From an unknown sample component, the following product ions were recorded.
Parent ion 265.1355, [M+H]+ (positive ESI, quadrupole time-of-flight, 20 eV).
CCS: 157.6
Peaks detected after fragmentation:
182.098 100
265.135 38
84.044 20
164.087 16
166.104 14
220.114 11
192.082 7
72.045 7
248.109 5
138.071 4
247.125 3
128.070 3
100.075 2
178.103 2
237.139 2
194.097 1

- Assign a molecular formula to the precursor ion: C14H18FN2O2+
- Assigned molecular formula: C14H17FN2O2
- Assigned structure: c1ccc(C2CN(C(=O)C3(N)CC3)CCO2)c(F)c1
